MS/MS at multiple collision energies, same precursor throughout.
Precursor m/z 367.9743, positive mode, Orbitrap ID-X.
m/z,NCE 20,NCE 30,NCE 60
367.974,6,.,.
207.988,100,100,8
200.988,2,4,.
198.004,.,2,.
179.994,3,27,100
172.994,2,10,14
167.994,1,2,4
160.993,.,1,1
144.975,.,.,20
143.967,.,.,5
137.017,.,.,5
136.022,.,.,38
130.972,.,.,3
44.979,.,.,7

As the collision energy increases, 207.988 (C9H6NOS2+) gives way to 179.994 (C8H6NS2+) as the dominant ion.
1. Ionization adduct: [M+H]+
2. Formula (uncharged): C14H10ClN3OS3
3. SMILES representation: c1(Cl)ccc(C=NNC(=O)CSc2nc3ccccc3s2)s1
4. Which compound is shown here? 2-(1,3-benzothiazol-2-ylsulfanyl)-N'-[(E)-(5-chlorothiophen-2-yl)methylidene]acetohydrazide
